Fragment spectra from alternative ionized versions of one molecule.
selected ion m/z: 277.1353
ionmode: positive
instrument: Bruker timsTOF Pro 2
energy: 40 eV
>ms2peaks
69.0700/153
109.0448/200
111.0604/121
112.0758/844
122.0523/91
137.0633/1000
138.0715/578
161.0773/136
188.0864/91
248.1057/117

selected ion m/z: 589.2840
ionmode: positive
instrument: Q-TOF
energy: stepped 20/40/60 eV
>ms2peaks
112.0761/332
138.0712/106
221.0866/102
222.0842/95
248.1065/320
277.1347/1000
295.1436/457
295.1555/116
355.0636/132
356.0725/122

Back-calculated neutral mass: 294.1386 from 277.1353 as [M+H-H2O]+; 294.1384 from 589.2840 as [2M+H]+.
1. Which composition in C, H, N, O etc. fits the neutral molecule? C15H19FN2O3
2. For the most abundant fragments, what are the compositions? from the [2M+H]+ precursor, 277.1347 C15H18FN2O2+, 138.0712 C8H9FN+, 112.0761 C6H10NO+
3. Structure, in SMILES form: CC1(C(=O)NCc2ccc(CO)c(F)c2)CCC(=O)NC1
